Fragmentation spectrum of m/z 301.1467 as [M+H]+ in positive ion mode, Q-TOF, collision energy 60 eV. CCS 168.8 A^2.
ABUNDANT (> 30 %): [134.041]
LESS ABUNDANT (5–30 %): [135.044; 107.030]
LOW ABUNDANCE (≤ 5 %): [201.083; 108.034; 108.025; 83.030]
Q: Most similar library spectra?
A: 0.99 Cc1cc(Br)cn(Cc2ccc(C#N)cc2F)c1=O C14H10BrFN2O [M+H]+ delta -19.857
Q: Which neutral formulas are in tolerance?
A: C13H18F2N4O2 (-1.2 ppm), C16H17FN4O (+2.6 ppm), C11H23F2N2O3P (-6.7 ppm), C11H17F5N4 (+6.9 ppm), C11H24O9 (-8.7 ppm); 33 CHNOPSFCl formulas within 10 ppm
Q: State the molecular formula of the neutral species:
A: C16H17FN4O
Q: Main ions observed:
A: 134.041 C8H5FN+; 107.030 C7H4F+
Q: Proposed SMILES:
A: COC1CC(c2ncc[nH]2)N(Cc2cc(C#N)ccc2F)C1
